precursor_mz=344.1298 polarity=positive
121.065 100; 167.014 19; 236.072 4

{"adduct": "[M+H]+", "candidate_formulas": "C10H21N3O10 (-0.5 ppm), C19H18FNO4 (+1.6 ppm), C22H17NO3 (+4.9 ppm), C19H21NO3S (-4.9 ppm), C16H22FNO4S (-8.3 ppm); 66 CHNOPSFCl formulas within 10 ppm", "formula": "C19H18FNO4", "precursor_ion": "C19H19FNO4+", "fragments": "236.072 C12H11FNO3+; 167.014 C8H4FO3+; 121.065 C8H9O+", "smiles": "COc1ccc(CN(C(=O)c2ccc(C(=O)O)cc2F)C2CC2)cc1", "instrument": "Bruker timsTOF Pro 2", "collision_energy": "20 eV", "ccs": "258.6"}
